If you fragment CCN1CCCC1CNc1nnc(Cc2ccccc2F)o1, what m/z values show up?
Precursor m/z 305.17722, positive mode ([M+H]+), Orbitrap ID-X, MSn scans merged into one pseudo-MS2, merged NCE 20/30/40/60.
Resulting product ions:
42.03386   5 = C2H4N+; 55.05420   6 = C4H7+; 56.04945   14 = C3H6N+; 82.06507   2 = C5H8N+; 84.08069   32 = C5H10N+; 110.09637   3 = C7H12N+; 112.11196   100 = C7H14N+; 155.11781   9; 305.17751   21 = C16H22FN4O+
